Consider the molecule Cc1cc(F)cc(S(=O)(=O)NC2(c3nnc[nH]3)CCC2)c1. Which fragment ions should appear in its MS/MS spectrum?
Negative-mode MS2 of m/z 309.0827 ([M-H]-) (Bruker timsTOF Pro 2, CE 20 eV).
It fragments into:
120.057:6;188.019:100 = C7H7FNO2S-;281.052:5 = C11H10FN4O2S-;309.083:9 = C13H14FN4O2S-
